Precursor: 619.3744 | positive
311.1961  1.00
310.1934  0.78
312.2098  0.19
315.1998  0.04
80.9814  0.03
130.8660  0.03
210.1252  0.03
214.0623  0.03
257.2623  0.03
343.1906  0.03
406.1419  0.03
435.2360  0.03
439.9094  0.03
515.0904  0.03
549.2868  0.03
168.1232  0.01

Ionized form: [2M+H]+
What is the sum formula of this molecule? C19H23N3O
What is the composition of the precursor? C38H47N6O2+
Instrument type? Bruker timsTOF Pro 2
CE: 20 eV
CCS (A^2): 238.7
